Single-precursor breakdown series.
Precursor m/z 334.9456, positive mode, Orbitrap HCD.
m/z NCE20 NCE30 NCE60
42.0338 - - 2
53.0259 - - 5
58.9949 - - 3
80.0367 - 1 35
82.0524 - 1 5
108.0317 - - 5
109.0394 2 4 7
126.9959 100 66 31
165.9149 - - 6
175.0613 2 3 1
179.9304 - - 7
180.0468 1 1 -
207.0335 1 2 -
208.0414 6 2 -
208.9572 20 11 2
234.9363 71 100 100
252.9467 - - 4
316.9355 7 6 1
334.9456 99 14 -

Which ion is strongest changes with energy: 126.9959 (C4H3N2OS+) at the low end, 234.9363 (C5H4IN2O+) at the high end.
Give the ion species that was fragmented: [M+H]+. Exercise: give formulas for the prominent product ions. 234.9363 C5H4IN2O+; 208.9572 C4H6IN2+; 126.9959 C4H3N2OS+; 80.0367 C4H4N2+. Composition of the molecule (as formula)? C8H7IN4OS. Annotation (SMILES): Cn1ncc(I)c1C(=O)Nc1nccs1.
